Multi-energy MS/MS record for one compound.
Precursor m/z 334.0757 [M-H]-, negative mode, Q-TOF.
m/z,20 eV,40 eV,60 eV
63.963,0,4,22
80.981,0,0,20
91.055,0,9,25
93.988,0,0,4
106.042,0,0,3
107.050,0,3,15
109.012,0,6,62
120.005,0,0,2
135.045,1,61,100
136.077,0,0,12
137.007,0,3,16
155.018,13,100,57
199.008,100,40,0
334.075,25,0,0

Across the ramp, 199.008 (C8H7O4S-) is the base peak at the low end and 135.045 (C8H7O2-) at the high end.
- Neutral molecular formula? C16H17NO5S
- Structure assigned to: 5-[(5-ethyl-2-hydroxyphenyl)sulfamoyl]-2-methylbenzoic acid
- Predicted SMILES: c1(C)ccc(S(=O)(=O)Nc2cc(CC)ccc2O)cc1C(=O)O
